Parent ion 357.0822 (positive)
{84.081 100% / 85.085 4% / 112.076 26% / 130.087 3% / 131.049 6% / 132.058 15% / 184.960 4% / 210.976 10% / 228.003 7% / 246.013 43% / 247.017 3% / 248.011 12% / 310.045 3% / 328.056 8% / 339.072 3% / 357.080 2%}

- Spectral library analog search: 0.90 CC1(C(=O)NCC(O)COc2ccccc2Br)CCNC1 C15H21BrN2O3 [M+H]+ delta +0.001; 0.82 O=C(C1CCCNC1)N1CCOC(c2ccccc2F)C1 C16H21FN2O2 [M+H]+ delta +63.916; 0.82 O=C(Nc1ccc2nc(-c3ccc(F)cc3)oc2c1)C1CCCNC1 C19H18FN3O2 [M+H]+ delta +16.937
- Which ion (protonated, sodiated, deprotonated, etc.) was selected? [M+H]+
- What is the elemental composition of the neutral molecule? C15H21BrN2O3
- Interpreted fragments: 328.056 C14H19BrNO3+, 246.013 C9H13BrNO2+, 228.003 C9H11BrNO+, 210.976 C9H8BrO+, 132.058 C9H8O+, 131.049 C9H7O+, 112.076 C6H10NO+, 84.081 C5H10N+
- Which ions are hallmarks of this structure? 84.081 = tetrahydropyridinium (piperidine type)
- Compound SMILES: O=C(NCC(O)COc1ccccc1Br)C1CCCNC1
- Which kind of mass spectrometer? Bruker timsTOF Pro 2
- Which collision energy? 40 eV
